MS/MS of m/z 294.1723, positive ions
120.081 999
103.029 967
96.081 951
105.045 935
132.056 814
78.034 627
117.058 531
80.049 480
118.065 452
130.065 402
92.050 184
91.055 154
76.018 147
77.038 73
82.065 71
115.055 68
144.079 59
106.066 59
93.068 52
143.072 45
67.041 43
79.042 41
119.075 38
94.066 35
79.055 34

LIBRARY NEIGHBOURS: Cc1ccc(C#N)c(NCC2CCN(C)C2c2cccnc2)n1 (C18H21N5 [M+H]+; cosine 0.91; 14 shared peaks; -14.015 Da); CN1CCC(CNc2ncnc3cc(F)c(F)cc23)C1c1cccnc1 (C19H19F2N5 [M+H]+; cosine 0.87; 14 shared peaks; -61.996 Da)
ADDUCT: [M+H]+
NEUTRAL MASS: 293.1640
FORMULA: C17H19N5
PRECURSOR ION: C17H20N5+
GROUPS: tertiary amine; nitrile; pyridine; pyrrolidine
NAME: 2-({[(2R,3S)-1-methyl-2-(pyridin-3-yl)pyrrolidin-3-yl]methyl}amino)pyridine-3-carbonitrile
SMILES: c1(NCC2CCN(C)C2c2cccnc2)ncccc1C#N
INSTRUMENT: Bruker timsTOF Pro 2
COLLISION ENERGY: 60 eV
CCS: 171.0
